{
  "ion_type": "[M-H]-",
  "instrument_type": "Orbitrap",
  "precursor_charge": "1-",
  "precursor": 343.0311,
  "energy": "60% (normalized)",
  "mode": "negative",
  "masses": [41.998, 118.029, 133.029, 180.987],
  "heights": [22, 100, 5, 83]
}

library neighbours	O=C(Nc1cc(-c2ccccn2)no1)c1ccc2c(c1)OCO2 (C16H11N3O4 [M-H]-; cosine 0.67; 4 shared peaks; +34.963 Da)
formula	C17H13ClN2O2S
fragments	118.029 C7H4NO-; 41.998 CNO-
diagnostic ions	41.998 = cyanate
smiles	Cc1ccc2c(Cl)c(C(=O)NN=Cc3cccc(O)c3)sc2c1
